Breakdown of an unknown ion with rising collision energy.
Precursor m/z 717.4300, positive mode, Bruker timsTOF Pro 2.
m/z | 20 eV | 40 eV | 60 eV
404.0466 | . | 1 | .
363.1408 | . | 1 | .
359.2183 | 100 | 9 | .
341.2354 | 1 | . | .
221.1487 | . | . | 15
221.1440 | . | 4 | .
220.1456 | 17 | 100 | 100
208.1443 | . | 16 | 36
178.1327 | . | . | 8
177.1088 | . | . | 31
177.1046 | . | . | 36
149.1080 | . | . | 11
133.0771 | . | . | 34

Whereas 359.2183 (C18H27N6O2+) is the most intense fragment under gentle conditions, 220.1456 (C12H18N3O+) prevails under harsh ones.
{"adduct": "[2M+H]+", "fragments": "359.2183 C18H27N6O2+; 220.1456 C12H18N3O+; 208.1443 C11H18N3O+; 149.1080 C9H13N2+; 133.0771 C8H9N2+", "formula": "C18H26N6O2", "smiles": "CCN1C(=O)CCC(CNC(=O)c2n[nH]c(C)c2C)C1c1cnn(C)c1"}
